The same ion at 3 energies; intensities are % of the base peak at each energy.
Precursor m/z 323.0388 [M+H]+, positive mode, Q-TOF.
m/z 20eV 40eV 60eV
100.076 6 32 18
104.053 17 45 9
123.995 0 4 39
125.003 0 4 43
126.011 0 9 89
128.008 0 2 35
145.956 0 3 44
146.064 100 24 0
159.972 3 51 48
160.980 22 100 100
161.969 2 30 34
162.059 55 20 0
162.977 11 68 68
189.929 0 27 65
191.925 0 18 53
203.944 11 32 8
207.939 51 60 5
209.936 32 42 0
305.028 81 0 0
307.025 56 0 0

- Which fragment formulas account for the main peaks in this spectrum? 305.028 C12H15Cl2N2OS+; 207.939 C6H4Cl2NOS+; 203.944 C7H4Cl2NS+; 189.929 C6H2Cl2NS+; 162.059 C6H12NO2S+; 159.972 C6H4Cl2N+; 146.064 C6H12NOS+; 145.956 C5H2Cl2N+
- Molecular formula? C12H16Cl2N2O2S
- Tentative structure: CCN(CC)C(=O)CS(=O)Cc1ncc(Cl)cc1Cl
- Putative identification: 2-[(3,5-dichloropyridin-2-yl)methanesulfinyl]-N,N-diethylacetamide
